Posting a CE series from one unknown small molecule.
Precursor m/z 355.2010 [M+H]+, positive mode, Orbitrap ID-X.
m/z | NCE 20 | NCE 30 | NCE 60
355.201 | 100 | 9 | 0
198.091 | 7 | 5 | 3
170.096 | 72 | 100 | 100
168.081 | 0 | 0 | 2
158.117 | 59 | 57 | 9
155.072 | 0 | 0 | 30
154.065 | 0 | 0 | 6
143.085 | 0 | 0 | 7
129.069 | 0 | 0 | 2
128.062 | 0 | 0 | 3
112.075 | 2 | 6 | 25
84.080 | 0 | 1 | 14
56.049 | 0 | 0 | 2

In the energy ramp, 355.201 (C21H27N2O3+) starts as the base peak and 170.096 (C12H12N+) ends as it.
formula	C21H26N2O3
smiles	CCOC(=O)C1CCN(C(=O)Cc2cccn2-c2ccc(C)cc2)CC1
name	ETHYL 1-{2-[1-(4-METHYLPHENYL)-1H-PYRROL-2-YL]ACETYL}PIPERIDINE-4-CARBOXYLATE
